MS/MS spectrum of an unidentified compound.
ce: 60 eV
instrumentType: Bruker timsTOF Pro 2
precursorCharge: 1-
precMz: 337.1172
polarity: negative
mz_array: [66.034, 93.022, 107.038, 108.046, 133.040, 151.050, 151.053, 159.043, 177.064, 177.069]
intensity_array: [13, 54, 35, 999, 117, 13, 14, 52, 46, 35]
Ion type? [M-H]-
So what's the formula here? C17H17F3N2O2
double_bond_equivalents: 9
Report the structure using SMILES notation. Cc1cc(=O)c(C(=O)NC(C)Cc2ccccc2C(F)(F)F)c[nH]1
